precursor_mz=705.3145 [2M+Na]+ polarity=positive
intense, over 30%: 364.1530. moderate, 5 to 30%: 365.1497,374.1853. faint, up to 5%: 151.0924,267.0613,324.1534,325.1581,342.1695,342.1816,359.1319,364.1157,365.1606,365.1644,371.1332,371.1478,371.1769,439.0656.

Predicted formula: C20H23NO4. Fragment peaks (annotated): 364.1530 C20H23NNaO4+. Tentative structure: CC(Oc1cccc(CO)c1)C(=O)N1CC(COc2ccccc2)C1. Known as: 2-[3-(hydroxymethyl)phenoxy]-1-[3-(phenoxymethyl)azetidin-1-yl]propan-1-one. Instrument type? Bruker timsTOF Pro 2. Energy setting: 40 eV. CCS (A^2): 252.1.
